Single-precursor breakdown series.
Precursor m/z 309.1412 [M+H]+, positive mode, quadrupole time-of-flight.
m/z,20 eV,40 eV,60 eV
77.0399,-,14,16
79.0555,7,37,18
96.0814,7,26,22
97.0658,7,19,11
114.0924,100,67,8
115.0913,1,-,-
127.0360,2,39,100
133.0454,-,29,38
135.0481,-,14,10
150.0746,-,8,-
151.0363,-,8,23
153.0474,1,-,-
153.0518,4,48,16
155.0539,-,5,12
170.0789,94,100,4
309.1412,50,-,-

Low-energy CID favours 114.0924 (C6H12NO+), whereas high-energy CID favours 127.0360 (C7H5F2+).
FRAGMENTS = 170.0789 C9H10F2N+; 155.0539 C8H7F2N+; 153.0518 C9H7F2+; 151.0363 C9H5F2+; 135.0481 C8H6FN+; 127.0360 C7H5F2+; 114.0924 C6H12NO+; 97.0658 C6H9O+
FORMULA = C16H18F2N2O2
SMILES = O=C(NC1CC2CCC1O2)NC1CC1c1ccc(F)cc1F
